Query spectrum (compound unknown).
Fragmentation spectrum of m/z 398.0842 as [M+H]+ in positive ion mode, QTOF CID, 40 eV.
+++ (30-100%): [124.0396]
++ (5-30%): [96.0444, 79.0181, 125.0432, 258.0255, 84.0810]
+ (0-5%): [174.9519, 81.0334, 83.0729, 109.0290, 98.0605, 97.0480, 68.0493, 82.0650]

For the [M+H]+ case the neutral comes to 398.0842 - 1.0073 = 397.0769 Da.
Even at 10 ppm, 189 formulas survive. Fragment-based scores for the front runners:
C11H18Cl2FN9S +0.6 ppm, 100%
C16H19N3O5S2 +0.8 ppm, 99%
C13H20FN3O6S2 -2.1 ppm, 100%
Candidates C16H19N3O5S2 and C11H18Cl2FN9S explain the spectrum equally; C16H19N3O5S2 is correct (+0.8 ppm, RDBE 9).
Interpreting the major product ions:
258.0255 C10H12NO3S2+, loss of C6H8N2O2
174.9519 C5H3O3S2+, loss of C11H17N3O2
124.0396 C6H6NO2+, loss of C10H14N2O3S2
96.0444 C5H6NO+, loss of C11H14N2O4S2
84.0810 C5H10N+, loss of C11H10N2O5S2; tetrahydropyridinium (piperidine type)
81.0334 C5H5O+, loss of C11H15N3O4S2
79.0181 C5H3O+, loss of C11H17N3O4S2
Bond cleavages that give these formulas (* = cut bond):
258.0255 *C(=O)c1sccc1S(=O)(=O)N1CCCCC1
174.9519 *C(=O)c1sccc1S(*)(=O)=O
124.0396 *Cc1ccc(C(N)=O)o1
96.0444 *NCc1ccc(*)o1
ID: NC(=O)c1ccc(CNC(=O)c2sccc2S(=O)(=O)N2CCCCC2)o1  FORMULA: C16H19N3O5S2
